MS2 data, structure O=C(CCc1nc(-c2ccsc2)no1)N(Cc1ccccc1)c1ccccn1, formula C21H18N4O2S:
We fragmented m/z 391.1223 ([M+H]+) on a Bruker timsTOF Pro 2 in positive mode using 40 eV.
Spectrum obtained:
91.054/100 C7H7+
100.022/5
125.017/6 C5H5N2S+
136.022/16
179.028/38 C8H7N2OS+
185.108/9 C12H13N2+
CCS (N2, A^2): 186.6
